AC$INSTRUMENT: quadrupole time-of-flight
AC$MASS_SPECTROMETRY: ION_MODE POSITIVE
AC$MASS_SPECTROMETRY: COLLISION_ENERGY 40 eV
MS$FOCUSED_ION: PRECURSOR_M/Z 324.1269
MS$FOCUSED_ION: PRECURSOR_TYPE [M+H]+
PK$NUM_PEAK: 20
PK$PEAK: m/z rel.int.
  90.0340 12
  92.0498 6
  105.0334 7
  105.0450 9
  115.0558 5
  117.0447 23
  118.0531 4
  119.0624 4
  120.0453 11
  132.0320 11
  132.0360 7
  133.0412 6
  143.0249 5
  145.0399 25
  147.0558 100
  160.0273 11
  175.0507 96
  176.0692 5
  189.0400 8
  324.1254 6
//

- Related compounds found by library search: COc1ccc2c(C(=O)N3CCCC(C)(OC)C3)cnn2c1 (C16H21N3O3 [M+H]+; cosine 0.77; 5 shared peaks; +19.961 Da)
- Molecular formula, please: C14H15F2N5O2
- What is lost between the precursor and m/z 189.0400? C6H11F2N
- Diagnostic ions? 105.0334 = benzoyl
- Best-matching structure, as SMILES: C(=O)(c1ccc(OC)c(-n2cnnn2)c1)N(CC(F)F)C1CC1
